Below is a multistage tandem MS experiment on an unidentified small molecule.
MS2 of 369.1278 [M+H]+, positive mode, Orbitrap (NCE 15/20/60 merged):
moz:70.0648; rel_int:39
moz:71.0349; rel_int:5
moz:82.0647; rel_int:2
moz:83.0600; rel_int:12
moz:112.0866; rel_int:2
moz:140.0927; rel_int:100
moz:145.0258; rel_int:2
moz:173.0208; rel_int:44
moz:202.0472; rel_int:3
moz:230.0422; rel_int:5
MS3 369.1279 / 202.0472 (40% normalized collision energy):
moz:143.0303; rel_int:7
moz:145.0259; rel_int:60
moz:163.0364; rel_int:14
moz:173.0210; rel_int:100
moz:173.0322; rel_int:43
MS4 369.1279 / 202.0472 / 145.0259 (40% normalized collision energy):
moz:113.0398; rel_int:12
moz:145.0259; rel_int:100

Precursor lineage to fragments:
C15H16F3N6O2+, minus C6H9N5O gives C9H7F3NO+, minus C2H3NO gives C7H4F3+
Formula: C15H15F3N6O2
Smiles: c1cc(C(F)(F)F)ccc1C(=O)NCC(=O)N1CCCC1c1nn[nH]n1
